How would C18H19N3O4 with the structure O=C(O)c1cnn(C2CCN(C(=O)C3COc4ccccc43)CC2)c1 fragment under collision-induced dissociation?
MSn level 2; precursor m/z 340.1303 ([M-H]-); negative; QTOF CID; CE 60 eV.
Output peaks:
m/z | rel_int | annotation
:--- | :--- | :---
67.030 | 25 | C3H3N2-
93.035 | 4 | C6H5O-
111.020 | 2 | C4H3N2O2-
117.034 | 64 | C8H5O-
119.050 | 100 | C8H7O-
147.045 | 20 | C9H7O2-
150.103 | 10 | C8H12N3-
CCS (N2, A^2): 197.7
